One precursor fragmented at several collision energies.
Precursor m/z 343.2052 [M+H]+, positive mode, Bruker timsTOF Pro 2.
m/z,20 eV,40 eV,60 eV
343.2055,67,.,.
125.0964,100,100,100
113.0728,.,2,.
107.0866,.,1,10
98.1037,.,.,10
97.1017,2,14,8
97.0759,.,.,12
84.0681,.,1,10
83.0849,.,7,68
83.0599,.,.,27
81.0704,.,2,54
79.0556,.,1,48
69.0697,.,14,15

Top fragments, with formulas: 125.0964 C8H13O+, 97.1017 C7H13+, 97.0759 C5H9N2+, 84.0681 C4H8N2+, 83.0849 C6H11+, 83.0599 C4H7N2+, 81.0704 C6H9+, 79.0556 C6H7+
What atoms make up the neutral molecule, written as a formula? C17H30N2O3S
Please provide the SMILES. CCCCC1(C(=O)N2CCN(C3CCS(=O)(=O)CC3)CC2)CC1
Name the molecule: 4-[4-(1-butylcyclopropanecarbonyl)piperazin-1-yl]-1lambda6-thiane-1,1-dione
